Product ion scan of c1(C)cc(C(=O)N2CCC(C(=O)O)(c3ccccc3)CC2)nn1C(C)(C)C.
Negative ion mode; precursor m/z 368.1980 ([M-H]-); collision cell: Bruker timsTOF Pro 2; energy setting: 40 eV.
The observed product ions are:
Strong (above 30% of base peak): 121.0768 [C7H9N2-] / 137.1088 [C8H13N2-] / 206.1287 [C11H16N3O-] / 266.1286 [C16H16N3O-]. Medium (5-30%): 81.0456 [C4H5N2-] / 117.0711 [C9H9-] / 194.1284 [C10H16N3O-] / 268.1456 [C16H18N3O-] / 322.1917 [C20H24N3O-] / 324.2062 [C20H26N3O-]. Weak (below 5%): 131.0856 [C10H11-] / 186.0942.
Ion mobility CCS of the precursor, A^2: 216.0
